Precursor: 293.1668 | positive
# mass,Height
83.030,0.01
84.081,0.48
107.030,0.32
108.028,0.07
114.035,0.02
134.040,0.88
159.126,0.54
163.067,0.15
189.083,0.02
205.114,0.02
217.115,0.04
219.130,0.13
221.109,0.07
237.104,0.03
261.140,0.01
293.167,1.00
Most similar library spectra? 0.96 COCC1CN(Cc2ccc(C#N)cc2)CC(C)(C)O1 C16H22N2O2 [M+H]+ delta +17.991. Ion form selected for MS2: [M+H]+. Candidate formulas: C18H25ClO (+0.4 ppm), C16H21FN2O2 (+2.8 ppm), C11H24N4O3S (+8.9 ppm); 15 CHNOPSFCl formulas within 10 ppm. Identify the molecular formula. C16H21FN2O2. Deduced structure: Fc1cc(CN2CC(COC)OC(C)(C)C2)ccc1C#N. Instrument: Bruker timsTOF Pro 2. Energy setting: stepped 20/40/60 eV. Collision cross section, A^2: 175.0.
